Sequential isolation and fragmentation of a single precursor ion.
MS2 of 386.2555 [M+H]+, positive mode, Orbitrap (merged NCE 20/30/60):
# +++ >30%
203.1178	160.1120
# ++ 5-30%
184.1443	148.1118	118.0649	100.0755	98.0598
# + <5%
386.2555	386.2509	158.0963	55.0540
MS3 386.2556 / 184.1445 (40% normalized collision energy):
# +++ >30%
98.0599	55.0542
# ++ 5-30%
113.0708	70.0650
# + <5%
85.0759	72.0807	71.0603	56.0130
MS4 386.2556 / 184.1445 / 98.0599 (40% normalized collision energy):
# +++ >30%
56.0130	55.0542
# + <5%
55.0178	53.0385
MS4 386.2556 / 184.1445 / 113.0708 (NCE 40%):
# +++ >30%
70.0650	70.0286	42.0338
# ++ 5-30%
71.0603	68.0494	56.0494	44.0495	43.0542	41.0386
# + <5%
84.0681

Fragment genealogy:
C21H32N5O2+, minus C12H14N2O gives C9H18N3O+, minus C4H10N2 gives C5H8NO+
C21H32N5O2+, minus C12H14N2O gives C9H18N3O+, minus C4H9N gives C5H9N2O+
Formula	C21H31N5O2
Smiles	O=C(NCc1ccccc1N1CCCC1)N1CCN(C(=O)N2CCCC2)CC1
